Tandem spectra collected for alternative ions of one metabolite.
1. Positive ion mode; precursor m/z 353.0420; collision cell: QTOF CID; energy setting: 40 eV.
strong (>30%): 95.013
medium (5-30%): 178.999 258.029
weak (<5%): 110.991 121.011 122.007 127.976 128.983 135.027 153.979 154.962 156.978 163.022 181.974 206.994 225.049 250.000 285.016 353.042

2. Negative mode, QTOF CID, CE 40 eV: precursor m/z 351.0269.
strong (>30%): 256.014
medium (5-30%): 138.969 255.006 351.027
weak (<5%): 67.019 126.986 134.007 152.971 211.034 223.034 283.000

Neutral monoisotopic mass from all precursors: 352.0347 from 353.0420 as [M+H]+; 352.0342 from 351.0269 as [M-H]-.
Q: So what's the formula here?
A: C18H12N2O2S2
Q: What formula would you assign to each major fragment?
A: from the [M+H]+ precursor, 285.016 C14H9N2OS2+, 258.029 C13H10N2S2+, 95.013 C5H3O2+
Q: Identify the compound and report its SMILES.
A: c1(-c2cccs2)nc(-c2ccccc2)sc1NC(=O)c1ccco1
Q: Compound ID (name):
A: N-[2-phenyl-4-(thiophen-2-yl)-1,3-thiazol-5-yl]furan-2-carboxamide
